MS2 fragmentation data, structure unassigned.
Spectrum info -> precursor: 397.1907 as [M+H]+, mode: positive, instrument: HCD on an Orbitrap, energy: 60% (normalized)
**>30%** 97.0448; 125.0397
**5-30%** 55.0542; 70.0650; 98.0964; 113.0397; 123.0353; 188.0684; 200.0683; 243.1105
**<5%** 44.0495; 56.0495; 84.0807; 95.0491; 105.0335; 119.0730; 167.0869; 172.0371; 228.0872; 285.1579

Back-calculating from [M+H]+, 397.1907 - 1.0073 yields a neutral mass of 396.1834 Da.
Formula: C21H24F4N2O, +2.4 ppm, RDBE 9 (one of 45 candidates at 5 ppm).
Given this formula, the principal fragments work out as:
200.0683 C10H9F3N+, loss of C11H16FNO
188.0684 C9H9F3N+, loss of C12H16FNO
125.0397 C7H6FO+, loss of C14H19F3N2
98.0964 C6H12N+, loss of C15H13F4NO
97.0448 C6H6F+, loss of C15H19F3N2O
70.0650 C4H8N+, loss of C17H17F4NO
55.0542 C4H7+, loss of C17H18F4N2O
Spectrum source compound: Fc1ccc(OCCCCN2CCN(c3cccc(C(F)(F)F)c3)CC2)cc1, C21H24F4N2O.
